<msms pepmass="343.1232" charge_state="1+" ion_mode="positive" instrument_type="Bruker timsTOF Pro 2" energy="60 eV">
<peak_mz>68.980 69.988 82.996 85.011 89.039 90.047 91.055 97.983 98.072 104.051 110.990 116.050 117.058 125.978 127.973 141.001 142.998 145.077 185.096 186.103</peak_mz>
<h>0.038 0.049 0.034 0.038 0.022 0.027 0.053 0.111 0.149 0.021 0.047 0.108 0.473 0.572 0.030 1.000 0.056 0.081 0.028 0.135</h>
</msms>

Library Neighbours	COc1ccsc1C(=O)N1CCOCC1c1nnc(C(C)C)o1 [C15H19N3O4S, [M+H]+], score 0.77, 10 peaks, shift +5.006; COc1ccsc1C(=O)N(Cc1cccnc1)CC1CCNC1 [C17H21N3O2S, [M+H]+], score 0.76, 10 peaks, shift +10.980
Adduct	[M+H]+
Candidate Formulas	C12H21F3N4S2 (-0.1 ppm), C17H18N4O2S (+2.6 ppm), C16H23ClN2O2S (-2.8 ppm), C13H26O6S2 (-3.4 ppm), C16H17F3N2O3 (-9.4 ppm); 79 CHNOPSFCl formulas within 10 ppm
Formula	C17H18N4O2S
Precursor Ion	C17H19N4O2S+
Fragments	186.103 C11H12N3+, 141.001 C6H5O2S+, 117.058 C8H7N+, 116.050 C8H6N+, 110.990 C5H3OS+, 98.072 C4H8N3+, 91.055 C7H7+, 69.988 C3H2S+
Smiles	c1ccccc1C(NC(=O)c1sccc1OC)c1nnc(C)n1C
